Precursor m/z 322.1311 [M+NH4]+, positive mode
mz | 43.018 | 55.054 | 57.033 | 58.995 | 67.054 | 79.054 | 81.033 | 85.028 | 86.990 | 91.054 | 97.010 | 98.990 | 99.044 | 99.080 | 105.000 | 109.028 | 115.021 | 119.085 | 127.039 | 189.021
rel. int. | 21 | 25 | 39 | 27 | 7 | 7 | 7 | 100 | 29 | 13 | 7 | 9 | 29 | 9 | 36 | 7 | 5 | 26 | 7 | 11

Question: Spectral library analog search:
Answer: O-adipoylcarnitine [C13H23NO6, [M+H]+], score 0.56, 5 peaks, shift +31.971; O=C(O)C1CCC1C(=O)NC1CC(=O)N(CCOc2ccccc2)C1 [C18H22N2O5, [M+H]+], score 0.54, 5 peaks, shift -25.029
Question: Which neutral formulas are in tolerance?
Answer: C7H19ClFN6O2P (-2.3 ppm), C13H20O6S (-2.6 ppm), C13H17FO7 (+4.7 ppm), C11H20ClF3N2S (-5.0 ppm); 26 CHNOPSFCl formulas within 5 ppm
Question: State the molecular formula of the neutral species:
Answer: C13H20O6S
Question: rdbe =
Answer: 4
Question: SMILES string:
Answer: CC1CCC(=O)CC(SCC(O)C(=O)O)CCC(=O)O1
Question: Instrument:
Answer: Orbitrap ID-X
Question: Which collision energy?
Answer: NCE 60
